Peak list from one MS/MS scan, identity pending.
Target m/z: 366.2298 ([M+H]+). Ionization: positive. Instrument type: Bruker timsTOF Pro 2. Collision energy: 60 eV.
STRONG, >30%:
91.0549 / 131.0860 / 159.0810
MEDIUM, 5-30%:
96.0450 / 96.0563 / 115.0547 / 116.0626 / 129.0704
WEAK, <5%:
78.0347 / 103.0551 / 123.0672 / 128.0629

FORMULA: C21H27N5O
RDBE: 11
GROUPS: amide; tertiary amine; aniline nitrogen; benzene ring; pyrrolidine; pyrimidine
SMILES: CN(Cc1nccc(N)n1)C1CCN(C(=O)c2ccc3c(c2)CCCC3)C1
